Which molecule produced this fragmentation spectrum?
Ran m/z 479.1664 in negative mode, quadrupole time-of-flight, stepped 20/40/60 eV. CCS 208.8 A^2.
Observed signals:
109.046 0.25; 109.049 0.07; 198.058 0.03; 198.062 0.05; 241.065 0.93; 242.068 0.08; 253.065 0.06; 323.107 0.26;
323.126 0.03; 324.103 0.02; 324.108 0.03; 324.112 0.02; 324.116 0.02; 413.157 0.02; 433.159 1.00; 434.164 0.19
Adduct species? [M+HCOO]-
Formula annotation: C22H27FN2O4S
SMILES: C1CC(O)(Cc2ccccc2F)CCN1C(=O)c1cccc(S(=O)(=O)NC(C)C)c1
